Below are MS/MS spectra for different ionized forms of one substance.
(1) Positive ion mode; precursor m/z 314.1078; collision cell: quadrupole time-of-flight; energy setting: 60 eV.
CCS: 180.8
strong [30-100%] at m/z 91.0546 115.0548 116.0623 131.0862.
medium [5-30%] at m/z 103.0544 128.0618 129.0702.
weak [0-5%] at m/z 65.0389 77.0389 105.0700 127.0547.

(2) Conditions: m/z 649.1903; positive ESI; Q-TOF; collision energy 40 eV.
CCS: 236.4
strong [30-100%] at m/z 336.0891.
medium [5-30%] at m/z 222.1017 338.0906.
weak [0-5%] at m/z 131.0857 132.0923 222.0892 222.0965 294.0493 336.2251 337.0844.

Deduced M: 313.1005 from 314.1078 as [M+H]+, 313.1005 from 649.1903 as [2M+Na]+.
- Give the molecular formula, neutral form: C15H15N5OS
- What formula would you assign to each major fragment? from the [M+H]+ precursor, 131.0862 C10H11+; 129.0702 C10H9+; 116.0623 C9H8+; 115.0548 C9H7+; 91.0546 C7H7+
- Output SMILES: c1ncn(Cc2nnc(SCc3ccc4c(c3)CCC4)o2)n1
